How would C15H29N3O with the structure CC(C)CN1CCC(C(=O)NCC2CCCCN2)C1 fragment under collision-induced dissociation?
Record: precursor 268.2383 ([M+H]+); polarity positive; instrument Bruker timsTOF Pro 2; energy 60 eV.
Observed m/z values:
strong (>30%): 70.0650 82.0648 84.0807 98.0966 151.1230 154.1229 165.1394
medium (5-30%): 109.0761
Ion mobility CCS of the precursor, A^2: 172.6
